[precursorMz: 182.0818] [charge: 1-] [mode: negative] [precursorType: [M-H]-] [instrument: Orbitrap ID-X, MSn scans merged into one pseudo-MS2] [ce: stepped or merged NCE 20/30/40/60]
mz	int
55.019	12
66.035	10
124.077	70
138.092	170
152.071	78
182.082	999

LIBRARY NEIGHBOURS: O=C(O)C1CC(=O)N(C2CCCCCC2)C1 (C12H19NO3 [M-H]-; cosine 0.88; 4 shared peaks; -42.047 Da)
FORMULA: C9H13NO3
RDBE: 4
SMILES: O=C(O)C1CC(=O)N(CC2CC2)C1
